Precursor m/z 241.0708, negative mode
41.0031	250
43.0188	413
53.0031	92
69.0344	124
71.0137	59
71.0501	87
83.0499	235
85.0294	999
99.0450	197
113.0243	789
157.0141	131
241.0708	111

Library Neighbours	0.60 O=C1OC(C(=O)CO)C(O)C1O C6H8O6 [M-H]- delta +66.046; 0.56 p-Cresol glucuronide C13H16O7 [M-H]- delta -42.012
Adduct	[M-H]-
Candidate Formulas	C6H15ClN4O4 (-0.4 ppm), C5H15FN6S2 (-1.2 ppm), C8H6N10 (+1.6 ppm), C11H14O6 (-4.0 ppm), C7H10F4N4O (-4.1 ppm); 8 CHNOPSFCl formulas within 5 ppm
Formula	C11H14O6
Fragments	113.0243 C5H5O3-, 85.0294 C4H5O2-, 83.0499 C5H7O-, 43.0188 C2H3O-, 41.0031 C2HO-
Np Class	Polyketides > Cyclic polyketides
Name	Massarilactone D
Smiles	CC=CC1OC2=C(C(=O)OC2(C)O)C(O)C1O
Reported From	Carpobrotus edulis
Instrument	Orbitrap ID-X, MSn scans merged into one pseudo-MS2
Collision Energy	merged NCE 15/20/40/60
